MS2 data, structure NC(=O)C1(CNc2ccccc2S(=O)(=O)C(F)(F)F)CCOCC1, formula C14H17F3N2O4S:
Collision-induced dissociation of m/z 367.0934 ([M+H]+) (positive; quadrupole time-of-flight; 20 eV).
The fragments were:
238.0149   100, 240.0113   6, 322.0721   3, 350.0672   19, 367.0942   15.
Ion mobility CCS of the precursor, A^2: 171.3
